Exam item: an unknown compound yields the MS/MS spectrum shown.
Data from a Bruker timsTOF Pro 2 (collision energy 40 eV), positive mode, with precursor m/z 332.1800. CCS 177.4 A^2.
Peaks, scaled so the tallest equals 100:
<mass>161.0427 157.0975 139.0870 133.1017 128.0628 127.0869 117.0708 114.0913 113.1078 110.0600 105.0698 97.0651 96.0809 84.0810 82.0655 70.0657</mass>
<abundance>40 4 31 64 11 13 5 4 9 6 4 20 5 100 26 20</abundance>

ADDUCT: [M+H]+
FORMULA: C18H25N3OS
GROUPS: secondary amine, urea, benzene ring, piperidine, thiophene
SMILES: CCNC(=O)N1CCC(NCCc2csc3ccccc23)CC1
